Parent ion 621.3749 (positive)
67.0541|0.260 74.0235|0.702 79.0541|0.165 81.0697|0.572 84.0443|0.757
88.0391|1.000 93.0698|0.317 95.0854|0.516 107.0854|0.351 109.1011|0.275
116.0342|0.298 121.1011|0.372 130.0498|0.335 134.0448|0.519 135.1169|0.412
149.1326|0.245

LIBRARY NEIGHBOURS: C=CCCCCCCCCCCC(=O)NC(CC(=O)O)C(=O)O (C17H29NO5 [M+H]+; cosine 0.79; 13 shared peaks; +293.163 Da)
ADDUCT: [M+H]+
FORMULA: C33H52N2O9
FRAGMENTS: 135.1169 C10H15+; 134.0448 C4H8NO4+; 121.1011 C9H13+; 95.0854 C7H11+; 88.0391 C3H6NO2+; 84.0443 C4H6NO+; 81.0697 C6H9+; 74.0235 C2H4NO2+
SMILES: CC(CCC(=O)O)C1CCC2C3CCC4CC(OC(=O)C(CC(=O)O)NC(=O)CCC(N)C(=O)O)CCC4(C)C3CCC12C
NAME: GSTO-IN-2
INSTRUMENT: Orbitrap ID-X
COLLISION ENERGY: 60% (normalized)
